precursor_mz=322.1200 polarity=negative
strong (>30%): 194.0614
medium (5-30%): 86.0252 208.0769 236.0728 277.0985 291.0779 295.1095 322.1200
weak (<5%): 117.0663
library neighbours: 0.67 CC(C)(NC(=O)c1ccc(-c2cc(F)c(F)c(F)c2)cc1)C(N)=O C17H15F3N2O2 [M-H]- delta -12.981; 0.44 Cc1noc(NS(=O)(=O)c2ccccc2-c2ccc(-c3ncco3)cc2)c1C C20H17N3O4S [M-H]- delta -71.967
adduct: [M-H]-
formula: C18H17N3O3
fragments: 295.1095 C17H15N2O3-; 194.0614 C13H8NO-; 86.0252 C3H4NO2-
smiles: c1cccc(-c2ccccc2C#N)c1C(=O)NCC(O)C(=O)NC
name: 3-({2'-cyano-[1,1'-biphenyl]-2-yl}formamido)-2-hydroxy-N-methylpropanamide
instrument: Bruker timsTOF Pro 2
collision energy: 20 eV
ccs: 175.4
